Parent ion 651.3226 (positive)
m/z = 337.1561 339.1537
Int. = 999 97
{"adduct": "[2M+Na]+", "formula": "C15H26N2O3S", "instrument": "Bruker timsTOF Pro 2", "collision_energy": "40 eV", "ccs": "257.8"}
